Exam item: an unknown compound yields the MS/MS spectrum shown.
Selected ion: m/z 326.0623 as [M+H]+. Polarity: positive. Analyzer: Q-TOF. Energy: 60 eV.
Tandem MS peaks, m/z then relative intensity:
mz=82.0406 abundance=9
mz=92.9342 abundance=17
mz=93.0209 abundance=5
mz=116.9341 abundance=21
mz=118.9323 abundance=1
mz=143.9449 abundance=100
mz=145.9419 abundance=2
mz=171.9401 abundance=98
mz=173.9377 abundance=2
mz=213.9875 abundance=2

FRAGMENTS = 171.9401 C5H3BrNO+; 143.9449 C4H3BrN+; 82.0406 C3H4N3+
FORMULA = C12H16BrN5O
RDBE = 7
SMILES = CC(C)n1cc(Br)cc1C(=O)N(C)Cc1nnc[nH]1
